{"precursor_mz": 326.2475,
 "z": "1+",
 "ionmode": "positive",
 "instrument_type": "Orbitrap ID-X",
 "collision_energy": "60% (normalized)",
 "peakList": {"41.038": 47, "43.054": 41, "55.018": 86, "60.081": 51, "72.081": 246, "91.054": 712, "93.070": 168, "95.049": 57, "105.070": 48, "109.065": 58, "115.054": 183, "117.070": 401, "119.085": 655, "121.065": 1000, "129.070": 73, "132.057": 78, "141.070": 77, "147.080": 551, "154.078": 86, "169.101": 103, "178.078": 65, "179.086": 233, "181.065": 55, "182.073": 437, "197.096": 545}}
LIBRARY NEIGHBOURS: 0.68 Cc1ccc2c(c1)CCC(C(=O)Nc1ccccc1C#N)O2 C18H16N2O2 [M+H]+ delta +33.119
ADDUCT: [M+H]+
FORMULA: C22H31NO
GROUPS: phenol, tertiary amine, benzene ring
SMILES: C(CCN(C(C)C)C(C)C)(c1ccccc1)c1cc(C)ccc1O
NAME: tolterodine
